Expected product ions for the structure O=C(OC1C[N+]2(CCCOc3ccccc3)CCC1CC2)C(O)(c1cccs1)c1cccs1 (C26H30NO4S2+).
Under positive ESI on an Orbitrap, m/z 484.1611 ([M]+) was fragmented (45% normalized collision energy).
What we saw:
96.0808, 4;
107.0492, 5;
124.1122, 11;
135.0806, 6;
140.1072, 8;
216.1390, 16;
244.1702, 3;
262.1808, 100
